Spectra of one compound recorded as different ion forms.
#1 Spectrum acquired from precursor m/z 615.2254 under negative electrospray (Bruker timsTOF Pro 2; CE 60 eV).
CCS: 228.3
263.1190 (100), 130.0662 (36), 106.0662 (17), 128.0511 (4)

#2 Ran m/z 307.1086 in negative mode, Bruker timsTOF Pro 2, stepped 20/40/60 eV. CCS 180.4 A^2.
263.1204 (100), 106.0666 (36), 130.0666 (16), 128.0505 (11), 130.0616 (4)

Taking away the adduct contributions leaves 308.1163 from 615.2254 as [2M-H]-; 308.1159 from 307.1086 as [M-H]-.
Question: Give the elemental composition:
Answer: C18H16N2O3
Question: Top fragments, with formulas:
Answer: from the [2M-H]- precursor, 263.1190 C17H15N2O-, 130.0662 C9H8N-, 128.0511 C9H6N-, 106.0662 C7H8N-
Question: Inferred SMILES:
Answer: O=C(O)Cc1cccc(NC(=O)Cc2c[nH]c3ccccc23)c1
